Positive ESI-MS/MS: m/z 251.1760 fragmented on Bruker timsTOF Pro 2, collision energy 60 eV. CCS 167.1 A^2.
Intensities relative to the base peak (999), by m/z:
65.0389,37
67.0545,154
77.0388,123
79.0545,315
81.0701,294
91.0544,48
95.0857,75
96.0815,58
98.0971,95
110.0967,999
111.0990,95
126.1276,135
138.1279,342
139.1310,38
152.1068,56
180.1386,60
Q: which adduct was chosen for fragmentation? [M+H]+
Predicted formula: C14H22N2O2
Can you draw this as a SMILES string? CC(=O)N1CC(C(=O)N2CCC3(CCC3)CC2)C1
